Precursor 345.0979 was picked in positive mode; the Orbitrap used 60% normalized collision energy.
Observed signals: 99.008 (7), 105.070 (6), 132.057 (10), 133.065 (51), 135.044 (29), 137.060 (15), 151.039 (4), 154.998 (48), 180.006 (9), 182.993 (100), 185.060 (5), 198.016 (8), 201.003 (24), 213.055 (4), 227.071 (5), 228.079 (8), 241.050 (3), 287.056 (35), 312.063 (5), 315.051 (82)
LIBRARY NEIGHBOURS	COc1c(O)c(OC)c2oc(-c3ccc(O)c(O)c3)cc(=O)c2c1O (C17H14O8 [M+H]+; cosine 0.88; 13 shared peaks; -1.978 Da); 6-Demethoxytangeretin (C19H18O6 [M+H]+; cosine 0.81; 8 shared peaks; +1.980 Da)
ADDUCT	[M+H]+
FORMULA	C18H16O7
FRAGMENTS	315.051 C16H11O7+, 312.063 C17H12O6+, 287.056 C15H11O6+
RDBE	11
CLASS	O-methylated flavonoids
SMILES	COc1ccc(-c2cc(=O)c3c(O)c(OC)c(O)c(OC)c3o2)cc1
NAME	Nevadensin
